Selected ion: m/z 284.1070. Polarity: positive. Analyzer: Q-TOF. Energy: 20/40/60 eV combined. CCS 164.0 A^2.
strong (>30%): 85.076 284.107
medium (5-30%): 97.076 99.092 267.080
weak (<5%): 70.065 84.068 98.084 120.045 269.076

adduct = [M+H]+
neutral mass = 283.0991
precursor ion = C12H18N3O3S+
fragments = 267.080 C12H15N2O3S+, 99.092 C5H11N2+, 98.084 C5H10N2+, 97.076 C5H9N2+, 85.076 C4H9N2+, 70.065 C4H8N+
neutral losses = H3N (ammonia) to 267.080
formula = C12H17N3O3S
rdbe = 6
groups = amide, secondary amine, sulfonamide, benzene ring, piperazine
smiles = CC1CN(S(=O)(=O)c2cccc(C(N)=O)c2)CCN1
